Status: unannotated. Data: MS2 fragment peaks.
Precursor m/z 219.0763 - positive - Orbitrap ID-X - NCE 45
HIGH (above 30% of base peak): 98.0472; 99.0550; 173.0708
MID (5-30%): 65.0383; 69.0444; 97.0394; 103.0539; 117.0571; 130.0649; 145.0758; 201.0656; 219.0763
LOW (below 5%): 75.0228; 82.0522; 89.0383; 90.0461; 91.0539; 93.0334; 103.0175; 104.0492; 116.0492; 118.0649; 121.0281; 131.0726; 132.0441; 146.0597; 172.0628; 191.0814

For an [M+H]+ ion, the uncharged species has mass 219.0763 - 1.0073 = 218.0690 Da.
We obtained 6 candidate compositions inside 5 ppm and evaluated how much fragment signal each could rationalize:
C9H12F2N2S +0.4 ppm, 20%
C11H10N2O3 -0.5 ppm, 100%
C8H14ClF3O +2.3 ppm, 0%
C7H14F3O2P +3.1 ppm, 0%
C6H11ClN6O +3.4 ppm, 43%
Evidence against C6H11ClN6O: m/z 173.0708 is matched only by C10H9N2O+ from C11H10N2O3.
Fragment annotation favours C11H10N2O3, with a -0.5 ppm error and RDBE of 8.
Fragment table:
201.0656 C11H9N2O2+, loss of water (H2O)
173.0708 C10H9N2O+, loss of formic acid (or H2O + CO) (CH2O2)
145.0758 C9H9N2+, loss of C2H2O3
121.0281 C7H5O2+, loss of C4H6N2O
99.0550 C4H7N2O+, loss of C7H4O2
98.0472 C4H6N2O+, loss of C7H5O2
97.0394 C4H5N2O+, loss of C7H6O2
69.0444 C3H5N2+, loss of C8H6O3
65.0383 C5H5+, loss of C6H6N2O3
The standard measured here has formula C11H10N2O3 and structure Cn1ccnc1Oc1cccc(C(=O)O)c1.
